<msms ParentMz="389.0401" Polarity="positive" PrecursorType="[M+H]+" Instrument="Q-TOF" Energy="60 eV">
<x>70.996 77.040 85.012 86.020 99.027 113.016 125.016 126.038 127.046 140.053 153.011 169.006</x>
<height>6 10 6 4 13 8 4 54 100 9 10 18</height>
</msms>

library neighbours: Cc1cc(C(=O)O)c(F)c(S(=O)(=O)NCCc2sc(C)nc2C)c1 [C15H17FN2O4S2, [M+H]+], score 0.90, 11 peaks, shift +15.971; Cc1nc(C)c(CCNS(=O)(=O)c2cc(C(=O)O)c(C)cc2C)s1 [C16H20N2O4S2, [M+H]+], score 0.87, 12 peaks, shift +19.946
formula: C15H17ClN2O4S2
fragments: 140.053 C7H10NS+; 127.046 C6H9NS+; 126.038 C6H8NS+; 125.016 C7H6Cl+; 113.016 C6H6Cl+; 77.040 C6H5+
diagnostic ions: 125.016 = chlorobenzyl; 77.040 = phenyl
smiles: Cc1nc(C)c(CCNS(=O)(=O)c2cc(C)c(Cl)c(C(=O)O)c2)s1
name: 2-chloro-5-{[2-(2,4-dimethyl-1,3-thiazol-5-yl)ethyl]sulfamoyl}-3-methylbenzoic acid
